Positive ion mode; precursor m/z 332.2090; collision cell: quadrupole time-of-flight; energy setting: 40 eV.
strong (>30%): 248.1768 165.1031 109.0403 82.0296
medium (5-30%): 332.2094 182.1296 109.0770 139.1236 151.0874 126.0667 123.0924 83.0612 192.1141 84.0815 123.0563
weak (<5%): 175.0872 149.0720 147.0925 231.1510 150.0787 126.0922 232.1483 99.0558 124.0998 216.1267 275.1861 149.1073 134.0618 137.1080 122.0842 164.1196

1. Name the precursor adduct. [M+H]+
2. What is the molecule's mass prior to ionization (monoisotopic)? 331.2008
3. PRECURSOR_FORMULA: C17H26N5O2+
4. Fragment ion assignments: 248.1768 C14H22N3O+; 165.1031 C9H13N2O+; 109.0403 C5H5N2O+
5. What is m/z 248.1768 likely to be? C14H22N3O+
6. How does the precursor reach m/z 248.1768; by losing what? C3H4N2O
7. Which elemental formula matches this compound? C17H25N5O2
8. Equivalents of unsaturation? 8
9. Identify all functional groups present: amide; pyrazole
10. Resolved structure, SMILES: Cc1nc(C2(NC(=O)c3cn(C)nc3C(C)(C)C)CCCC2)no1
